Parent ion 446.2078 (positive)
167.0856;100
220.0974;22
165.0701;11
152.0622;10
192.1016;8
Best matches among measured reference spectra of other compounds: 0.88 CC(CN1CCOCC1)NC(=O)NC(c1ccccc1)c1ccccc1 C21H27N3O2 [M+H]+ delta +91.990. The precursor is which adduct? [M+H]+. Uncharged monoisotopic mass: 445.2002. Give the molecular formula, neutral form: C26H27N3O4. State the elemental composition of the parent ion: C26H28N3O4+. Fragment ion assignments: 220.0974 C12H14NO3+, 167.0856 C13H11+, 165.0701 C13H9+. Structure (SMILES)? COc1ccc(N2CC(NC(=O)NC(c3ccccc3)c3ccccc3)CC2=O)cc1OC. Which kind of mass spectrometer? Orbitrap ID-X. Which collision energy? 60% (normalized).
